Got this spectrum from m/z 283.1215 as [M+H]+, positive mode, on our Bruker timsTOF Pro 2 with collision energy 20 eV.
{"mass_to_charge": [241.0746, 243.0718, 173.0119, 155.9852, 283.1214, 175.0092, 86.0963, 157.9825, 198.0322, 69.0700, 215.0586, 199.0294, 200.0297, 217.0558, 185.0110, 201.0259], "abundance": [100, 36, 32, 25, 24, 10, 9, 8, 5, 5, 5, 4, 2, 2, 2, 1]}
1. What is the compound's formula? C14H19ClN2O2
2. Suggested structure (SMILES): CC(C)Oc1ncc(C(=O)NC(C)C2CC2)cc1Cl
